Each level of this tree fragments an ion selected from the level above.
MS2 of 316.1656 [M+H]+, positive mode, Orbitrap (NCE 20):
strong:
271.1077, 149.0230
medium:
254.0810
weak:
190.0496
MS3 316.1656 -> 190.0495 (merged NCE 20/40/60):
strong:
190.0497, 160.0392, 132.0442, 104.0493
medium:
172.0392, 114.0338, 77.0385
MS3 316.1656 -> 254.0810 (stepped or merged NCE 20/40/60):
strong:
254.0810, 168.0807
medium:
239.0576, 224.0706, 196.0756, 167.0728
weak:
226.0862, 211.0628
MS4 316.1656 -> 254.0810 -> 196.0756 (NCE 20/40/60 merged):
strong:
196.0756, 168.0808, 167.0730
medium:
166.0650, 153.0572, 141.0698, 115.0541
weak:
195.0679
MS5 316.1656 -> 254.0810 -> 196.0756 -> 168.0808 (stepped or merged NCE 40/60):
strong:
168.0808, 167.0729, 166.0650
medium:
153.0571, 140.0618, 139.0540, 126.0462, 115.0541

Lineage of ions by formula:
C17H22N3O3+ -(C7H14N2)-> C10H8NO3+
C17H22N3O3+ -(C2H10N2)-> C15H12NO3+ -(C2H2O2)-> C13H10NO+ -(CO)-> C12H10N+
Molecular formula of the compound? C17H21N3O3. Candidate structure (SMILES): CN(C)C(CNC(=O)c1ccc2c(c1)OCO2)c1cccn1C.
